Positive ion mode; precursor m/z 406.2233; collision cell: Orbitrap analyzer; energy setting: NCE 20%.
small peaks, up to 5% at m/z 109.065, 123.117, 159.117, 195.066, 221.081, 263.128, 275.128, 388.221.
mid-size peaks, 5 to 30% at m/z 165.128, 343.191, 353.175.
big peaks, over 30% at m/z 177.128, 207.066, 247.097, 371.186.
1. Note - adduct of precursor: [M+NH4]+
2. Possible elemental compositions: C22H28O6 (+2.3 ppm), C16H21FN10O (+2.8 ppm), C20H30F2O3S (+2.8 ppm), C17H29ClN4O4 (+4.5 ppm), C16H29N4O5P (+4.9 ppm); 44 CHNOPSFCl formulas within 5 ppm
3. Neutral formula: C22H28O6
4. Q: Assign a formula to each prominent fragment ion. 371.186 C22H27O5+, 247.097 C14H15O4+, 207.066 C11H11O4+
5. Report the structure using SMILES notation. c12c(O)c(CC=C(C)CCC=C(C)CCC(=O)O)c(OC)c(C)c1COC2=O
6. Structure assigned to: Mycophenolic acid IV
